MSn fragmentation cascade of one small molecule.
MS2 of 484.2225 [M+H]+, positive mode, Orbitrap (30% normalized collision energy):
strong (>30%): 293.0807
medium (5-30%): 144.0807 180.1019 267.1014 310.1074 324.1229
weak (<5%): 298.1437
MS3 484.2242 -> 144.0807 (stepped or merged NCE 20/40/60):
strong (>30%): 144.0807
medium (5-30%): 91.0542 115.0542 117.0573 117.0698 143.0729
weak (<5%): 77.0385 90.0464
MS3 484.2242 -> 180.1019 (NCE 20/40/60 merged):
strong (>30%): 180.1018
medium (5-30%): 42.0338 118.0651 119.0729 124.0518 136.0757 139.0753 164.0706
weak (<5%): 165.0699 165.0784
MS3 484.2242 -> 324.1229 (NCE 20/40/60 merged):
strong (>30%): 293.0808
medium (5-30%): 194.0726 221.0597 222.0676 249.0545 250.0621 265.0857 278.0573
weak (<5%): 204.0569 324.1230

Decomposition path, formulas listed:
C29H30N3O4+ -(C19H20N2O4)-> C10H10N+
C29H30N3O4+ -(C19H16N2O2)-> C10H14NO2+
C29H30N3O4+ -(C10H12N2)-> C19H18NO4+
{"formula": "C29H29N3O4", "smiles": "c1ccc2c(c1)C(C(=O)NCCc1c[nH]c3ccccc13)C(c1ccc(OC)c(OC)c1)N(C)C2=O"}
